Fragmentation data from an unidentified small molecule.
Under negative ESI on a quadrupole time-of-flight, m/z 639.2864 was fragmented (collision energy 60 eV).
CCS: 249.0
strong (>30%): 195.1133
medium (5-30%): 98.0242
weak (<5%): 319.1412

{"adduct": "[2M-H]-", "neutral_mass": "320.1485", "precursor_ion": "C30H39N8O8-", "fragments": "195.1133 C10H15N2O2-, 98.0242 C4H4NO2-", "formula": "C15H20N4O4", "rdbe": "8", "groups": "carboxylic acid, amide, lactam, pyrazole", "smiles": "O=C(O)Cn1ccc(NC(=O)C2CC(=O)N(C3CCCC3)C2)n1", "name": "2-[3-(1-cyclopentyl-5-oxopyrrolidine-3-amido)-1H-pyrazol-1-yl]acetic acid"}
